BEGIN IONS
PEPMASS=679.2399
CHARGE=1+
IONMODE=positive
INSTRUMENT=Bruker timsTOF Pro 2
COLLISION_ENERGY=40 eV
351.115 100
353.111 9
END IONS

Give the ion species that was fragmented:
[2M+Na]+
Molecular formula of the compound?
C18H20N2O2S
